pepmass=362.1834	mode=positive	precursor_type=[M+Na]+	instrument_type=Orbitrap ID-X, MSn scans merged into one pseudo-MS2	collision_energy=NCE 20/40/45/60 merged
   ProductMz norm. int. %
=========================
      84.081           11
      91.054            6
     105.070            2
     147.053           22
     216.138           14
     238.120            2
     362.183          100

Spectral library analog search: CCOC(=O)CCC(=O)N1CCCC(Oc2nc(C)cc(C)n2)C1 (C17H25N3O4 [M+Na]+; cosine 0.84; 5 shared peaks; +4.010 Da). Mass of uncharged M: 339.1947. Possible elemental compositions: C20H25N3O2 (-1.5 ppm), C11H27FN7O2P (-1.8 ppm), C15H28F3N3S (-4.2 ppm); 15 CHNOPSFCl formulas within 5 ppm. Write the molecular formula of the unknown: C20H25N3O2. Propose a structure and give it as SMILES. Cc1cc(C)nc(OC2CCCN(C(=O)CCc3ccccc3)C2)n1.
